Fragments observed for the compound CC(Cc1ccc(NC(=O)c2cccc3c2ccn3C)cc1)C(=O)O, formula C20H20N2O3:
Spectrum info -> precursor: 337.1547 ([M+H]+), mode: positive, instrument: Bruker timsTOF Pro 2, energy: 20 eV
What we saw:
m/z 337.155  100, 158.061  87, 263.119  51, 132.081  28, 319.144  10, 291.149  8, 130.066  3
Ion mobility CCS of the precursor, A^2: 186.8
